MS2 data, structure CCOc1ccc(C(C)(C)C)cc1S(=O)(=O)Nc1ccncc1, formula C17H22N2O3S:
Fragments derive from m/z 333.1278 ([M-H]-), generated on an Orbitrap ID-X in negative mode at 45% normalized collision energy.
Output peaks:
# Big peaks (over 30%)
92.0378,305.0968,333.1281
# Mid-size peaks (5 to 30%)
93.0456,155.9999,239.1191,240.1268,289.0656
